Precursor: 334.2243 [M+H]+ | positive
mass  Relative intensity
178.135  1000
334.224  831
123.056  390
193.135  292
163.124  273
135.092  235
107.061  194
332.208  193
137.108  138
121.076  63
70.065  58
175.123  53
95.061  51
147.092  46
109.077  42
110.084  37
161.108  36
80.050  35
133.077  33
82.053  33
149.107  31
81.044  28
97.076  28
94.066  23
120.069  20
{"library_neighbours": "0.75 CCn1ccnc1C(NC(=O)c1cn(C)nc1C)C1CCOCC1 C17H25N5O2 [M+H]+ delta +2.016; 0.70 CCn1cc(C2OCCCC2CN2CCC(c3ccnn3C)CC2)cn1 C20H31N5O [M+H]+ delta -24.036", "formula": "C17H27N5O2", "name": "1-{2-[4-(1-methyl-1H-pyrazol-5-yl)piperidin-1-yl]acetyl}piperidine-3-carboxamide", "smiles": "Cn1nccc1C1CCN(CC(=O)N2CCCC(C(N)=O)C2)CC1", "instrument": "Bruker timsTOF Pro 2", "collision_energy": "20/40/60 eV combined", "ccs": "185.4"}
